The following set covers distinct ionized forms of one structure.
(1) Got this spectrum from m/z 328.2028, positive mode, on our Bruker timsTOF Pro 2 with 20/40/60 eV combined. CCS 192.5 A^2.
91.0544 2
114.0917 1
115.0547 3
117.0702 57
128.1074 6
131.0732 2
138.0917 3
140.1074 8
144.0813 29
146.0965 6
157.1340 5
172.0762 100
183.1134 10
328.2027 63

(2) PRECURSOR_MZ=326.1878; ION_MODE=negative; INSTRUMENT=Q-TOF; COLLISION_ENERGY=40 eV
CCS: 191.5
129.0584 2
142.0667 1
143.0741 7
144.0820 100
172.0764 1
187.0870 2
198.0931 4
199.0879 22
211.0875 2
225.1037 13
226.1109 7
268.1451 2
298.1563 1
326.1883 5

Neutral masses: 327.1955 from 328.2028 as [M+H]+; 327.1951 from 326.1878 as [M-H]-.
What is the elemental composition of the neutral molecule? C19H25N3O2
Fragment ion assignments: from the [M-H]- precursor, 226.1109 C14H14N2O-, 225.1037 C14H13N2O-, 199.0879 C12H11N2O-, 144.0820 C10H10N-, 143.0741 C10H9N-
SMILES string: Cc1ccc2[nH]c(C(=O)NCC3CN(C4CC4)CCO3)cc2c1C
Library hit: N-[(4-cyclopropylmorpholin-2-yl)methyl]-4,5-dimethyl-1H-indole-2-carboxamide
